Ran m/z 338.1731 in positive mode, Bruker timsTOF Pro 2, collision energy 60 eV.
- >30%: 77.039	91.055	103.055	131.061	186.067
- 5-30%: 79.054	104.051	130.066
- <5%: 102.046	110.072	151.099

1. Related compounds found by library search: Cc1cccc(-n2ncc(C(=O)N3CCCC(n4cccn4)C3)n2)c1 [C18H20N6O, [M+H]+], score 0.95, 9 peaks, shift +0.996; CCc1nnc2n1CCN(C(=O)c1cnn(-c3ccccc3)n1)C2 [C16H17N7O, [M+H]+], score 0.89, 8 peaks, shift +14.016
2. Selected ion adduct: [M+H]+
3. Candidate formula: C17H19N7O
4. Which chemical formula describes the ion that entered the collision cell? C17H20N7O+
5. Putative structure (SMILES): CCc1nnc2n1CCN(C(=O)c1cnn(-c3cccc(C)c3)n1)C2
